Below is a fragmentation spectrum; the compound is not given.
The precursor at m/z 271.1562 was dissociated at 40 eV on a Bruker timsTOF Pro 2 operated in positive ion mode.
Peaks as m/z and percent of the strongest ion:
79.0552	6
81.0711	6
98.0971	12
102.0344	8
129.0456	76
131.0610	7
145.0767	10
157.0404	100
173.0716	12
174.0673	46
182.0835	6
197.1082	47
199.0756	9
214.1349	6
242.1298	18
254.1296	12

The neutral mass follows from [M+H]+ as 271.1562 - 1.0073 = 270.1489 Da.
Neutral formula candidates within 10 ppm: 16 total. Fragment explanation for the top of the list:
C7H20ClFN8 +2.1 ppm, 67%
C15H18N4O +3.2 ppm, 100%
C7H22N6O3S +5.6 ppm, 88%
C10H18F4N4 +8.0 ppm, 43%
m/z 131.0610 cannot arise from C7H22N6O3S, but from C15H18N4O it is readily C8H7N2+.
Given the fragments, C15H18N4O is the most plausible formula (+3.2 ppm; RDBE 9).
Diagnostic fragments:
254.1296 C15H16N3O+, loss of ammonia (H3N)
242.1298 C14H16N3O+, loss of CH3N
199.0756 C11H9N3O+, loss of C4H10N
174.0673 C9H8N3O+, loss of C6H11N
157.0404 C9H5N2O+, loss of C6H14N2
129.0456 C8H5N2+, loss of C7H14N2O
98.0971 C6H12N+, loss of C9H7N3O
Bond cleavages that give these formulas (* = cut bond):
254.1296 *CCC(NC(=O)c1ccnc2ccncc12)C(*)(C)C
242.1298 *CC(NC(=O)c1ccnc2ccncc12)C(*)(C)C
199.0756 *CC(*)NC(=O)c1ccnc2ccncc12
174.0673 *NC(=O)c1ccnc2ccncc12
Output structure CC1(C)NCCC1NC(=O)c1ccnc2ccncc12, formula C15H18N4O.
